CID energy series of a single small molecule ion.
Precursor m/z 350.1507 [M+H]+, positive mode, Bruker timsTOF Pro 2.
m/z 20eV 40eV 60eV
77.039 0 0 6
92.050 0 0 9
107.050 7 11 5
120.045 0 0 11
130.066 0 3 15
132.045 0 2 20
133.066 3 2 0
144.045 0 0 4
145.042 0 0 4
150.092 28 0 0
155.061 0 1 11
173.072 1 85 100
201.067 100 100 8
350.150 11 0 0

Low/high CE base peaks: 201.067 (C11H9N2O2+) / 173.072 (C10H9N2O+).
Which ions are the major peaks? 201.067 C11H9N2O2+; 173.072 C10H9N2O+; 155.061 C10H7N2+; 150.092 C9H12NO+; 132.045 C8H6NO+; 130.066 C9H8N+; 107.050 C7H7O+
Proposed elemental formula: C20H19N3O3
Give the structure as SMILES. O=C(CCc1nc2ccccc2c(=O)[nH]1)N1CC(Oc2ccccc2)C1
What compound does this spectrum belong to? 2-[3-oxo-3-(3-phenoxyazetidin-1-yl)propyl]-3,4-dihydroquinazolin-4-one
